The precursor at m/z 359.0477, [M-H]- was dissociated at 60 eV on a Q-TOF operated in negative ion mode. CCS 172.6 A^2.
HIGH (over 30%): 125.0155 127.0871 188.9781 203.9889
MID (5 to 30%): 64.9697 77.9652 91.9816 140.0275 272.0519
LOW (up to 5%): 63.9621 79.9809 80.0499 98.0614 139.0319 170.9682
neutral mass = 360.0547
precursor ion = C14H16ClN2O5S-
fragments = 272.0519 C12H15ClNO2S-; 203.9889 C7H7ClNO2S-; 188.9781 C7H6ClO2S-; 127.0871 C6H11N2O-; 125.0155 C7H6Cl-
formula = C14H17ClN2O5S
groups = carboxylic acid; amide; sulfonamide; benzene ring; piperidine; aryl chloride
smiles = N1(S(=O)(=O)c2cc(C(=O)O)cc(Cl)c2C)CCCC(C(N)=O)C1
